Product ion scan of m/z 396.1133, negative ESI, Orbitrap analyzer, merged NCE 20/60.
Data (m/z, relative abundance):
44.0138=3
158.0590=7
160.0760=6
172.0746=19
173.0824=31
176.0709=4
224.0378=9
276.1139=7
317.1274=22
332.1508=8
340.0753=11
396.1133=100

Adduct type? [M-H]-. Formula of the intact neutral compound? C19H19N5O3S. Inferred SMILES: c1nnc(-c2ccc(NS(=O)(=O)c3ccc(N4CCCC4=O)cc3)cc2)n1C. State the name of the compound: N-[4-(4-methyl-4H-1,2,4-triazol-3-yl)phenyl]-4-(2-oxopyrrolidin-1-yl)benzenesulfonamide.
